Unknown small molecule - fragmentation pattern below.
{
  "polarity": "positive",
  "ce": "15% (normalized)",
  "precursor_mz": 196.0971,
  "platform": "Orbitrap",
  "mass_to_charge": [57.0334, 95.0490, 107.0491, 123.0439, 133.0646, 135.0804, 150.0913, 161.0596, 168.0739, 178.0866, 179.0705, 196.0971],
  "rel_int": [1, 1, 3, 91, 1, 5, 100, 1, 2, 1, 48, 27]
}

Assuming [M+H]+, what neutral mass results? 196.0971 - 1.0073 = 195.0898 Da.
5 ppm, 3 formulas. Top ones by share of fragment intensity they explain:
C10H13NO3 +1.4 ppm, 99%
C8H15F2NS +2.5 ppm, 19%
C7H14FNO4 -4.4 ppm, 1%
For C10H13NO3, m/z 150.0913 corresponds to C9H12NO+; C8H15F2NS offers no such fragment.
Of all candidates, C10H13NO3 explains the product ions best (+1.4 ppm, RDBE 5).
Annotated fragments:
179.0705 C10H11O3+, loss of ammonia (H3N)
150.0913 C9H12NO+, loss of formic acid (or H2O + CO) (CH2O2)
135.0804 C9H11O+, loss of CH3NO2
107.0491 C7H7O+, loss of C3H7NO2; hydroxybenzyl
Likely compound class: Phenylpropanoic acids
The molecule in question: Metyrosine (C10H13NO3), SMILES CC(N)(Cc1ccc(O)cc1)C(=O)O.
